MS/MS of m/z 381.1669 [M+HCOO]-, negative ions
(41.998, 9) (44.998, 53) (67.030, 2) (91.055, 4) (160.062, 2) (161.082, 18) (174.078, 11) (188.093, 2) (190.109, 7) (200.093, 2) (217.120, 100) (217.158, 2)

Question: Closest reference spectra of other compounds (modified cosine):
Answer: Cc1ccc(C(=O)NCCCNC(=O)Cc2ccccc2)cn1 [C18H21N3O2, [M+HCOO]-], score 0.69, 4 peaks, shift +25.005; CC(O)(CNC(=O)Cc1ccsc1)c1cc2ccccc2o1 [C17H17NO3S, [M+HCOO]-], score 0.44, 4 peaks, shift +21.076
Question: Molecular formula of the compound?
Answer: C18H20N6O
Question: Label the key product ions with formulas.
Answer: 217.120 C10H13N6-, 190.109 C9H12N5-, 174.078 C8H8N5-, 161.082 C8H9N4-, 91.055 C7H7-, 41.998 CNO-
Question: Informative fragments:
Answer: 41.998 = cyanate
Question: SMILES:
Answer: C(CNC(=O)Cc1ccccc1)Nc1cc(-n2cccn2)nc(C)n1
Question: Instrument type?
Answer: Orbitrap ID-X
Question: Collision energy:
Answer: 60% (normalized)
